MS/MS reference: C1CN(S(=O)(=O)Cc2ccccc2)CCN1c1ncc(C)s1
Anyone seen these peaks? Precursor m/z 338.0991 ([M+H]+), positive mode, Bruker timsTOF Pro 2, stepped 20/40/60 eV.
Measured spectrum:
[[65.038, 3]; [91.054, 100] = C7H7+; [100.021, 3] = C4H6NS+; [114.025, 7] = C4H6N2S+; [115.033, 20] = C4H7N2S+; [127.033, 6] = C5H7N2S+; [141.048, 3] = C6H9N2S+; [182.075, 7] = C8H12N3S+; [183.082, 6]; [274.138, 16]; [338.100, 44] = C15H20N3O2S2+]
